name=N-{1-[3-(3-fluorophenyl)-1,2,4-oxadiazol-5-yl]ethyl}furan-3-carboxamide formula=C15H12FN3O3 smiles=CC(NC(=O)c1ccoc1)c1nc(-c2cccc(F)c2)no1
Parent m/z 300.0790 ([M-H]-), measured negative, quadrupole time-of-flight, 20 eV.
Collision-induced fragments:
108.0470 10
109.0315 7
110.0247 38 C5H4NO2-
136.0402 15 C7H6NO2-
136.0433 5
152.0327 4
179.0445 100
179.0487 28
CCS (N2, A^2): 174.0
